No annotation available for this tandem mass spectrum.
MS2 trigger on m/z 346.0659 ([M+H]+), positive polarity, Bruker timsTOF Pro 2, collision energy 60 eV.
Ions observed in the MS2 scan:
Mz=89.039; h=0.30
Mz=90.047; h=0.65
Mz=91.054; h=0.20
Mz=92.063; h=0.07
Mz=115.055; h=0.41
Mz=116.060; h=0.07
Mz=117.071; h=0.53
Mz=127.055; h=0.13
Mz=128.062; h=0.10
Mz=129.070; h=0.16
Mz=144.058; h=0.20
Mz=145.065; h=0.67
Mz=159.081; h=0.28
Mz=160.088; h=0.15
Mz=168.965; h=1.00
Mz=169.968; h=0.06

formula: C14H20BrNO4
smiles: COCC(=O)NCC(CO)Cc1cc(Br)ccc1OC
